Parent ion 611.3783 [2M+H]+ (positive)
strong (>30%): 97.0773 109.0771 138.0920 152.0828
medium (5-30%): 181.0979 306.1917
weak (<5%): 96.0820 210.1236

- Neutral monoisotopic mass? 305.1852
- Which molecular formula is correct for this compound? C15H23N5O2
- Major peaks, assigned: 306.1917 C15H24N5O2+, 152.0828 C7H10N3O+, 138.0920 C8H12NO+, 109.0771 C6H9N2+, 97.0773 C5H9N2+
- Determine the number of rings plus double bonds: 7
- Functional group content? urea, pyrazole
- Top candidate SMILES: CCC(NC(=O)NCc1c(C)n[nH]c1C)c1c(C)noc1C
- Which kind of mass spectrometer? Bruker timsTOF Pro 2
- Energy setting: 60 eV
- Collision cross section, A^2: 237.1
